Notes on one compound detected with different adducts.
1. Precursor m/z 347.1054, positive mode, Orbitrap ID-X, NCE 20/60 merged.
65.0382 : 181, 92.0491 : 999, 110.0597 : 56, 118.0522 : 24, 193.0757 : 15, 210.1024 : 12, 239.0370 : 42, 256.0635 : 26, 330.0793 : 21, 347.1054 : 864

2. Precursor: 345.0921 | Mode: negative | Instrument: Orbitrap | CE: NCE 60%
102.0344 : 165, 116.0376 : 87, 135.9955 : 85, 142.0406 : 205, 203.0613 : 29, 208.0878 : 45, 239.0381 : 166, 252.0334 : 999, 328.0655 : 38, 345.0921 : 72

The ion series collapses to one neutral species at 346.0981 from 347.1054 as [M+H]+, 346.0994 from 345.0921 as [M-H]-.
1. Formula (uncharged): C20H15ClN4
2. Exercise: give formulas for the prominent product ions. from the [M+H]+ precursor, 239.0370 C14H8ClN2+, 92.0491 C6H6N+
3. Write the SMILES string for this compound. Clc1ccc(-c2nc(NCc3cccnc3)c3ccccc3n2)cc1
